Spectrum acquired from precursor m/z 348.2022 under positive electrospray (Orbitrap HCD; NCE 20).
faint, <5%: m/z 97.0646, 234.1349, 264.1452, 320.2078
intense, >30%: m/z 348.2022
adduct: [M+H]+
neutral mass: 347.1957
precursor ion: C17H26N5O3+
formula: C17H25N5O3
rdbe: 8
groups: lactam; piperazine; morpholine; pyrimidine
name: 4-(6-{1,8-dioxa-4-azaspiro[5.5]undecan-4-yl}pyrimidin-4-yl)-1-methylpiperazin-2-one
smiles: N1(C)CCN(c2cc(N3CCOC4(CCCOC4)C3)ncn2)CC1=O
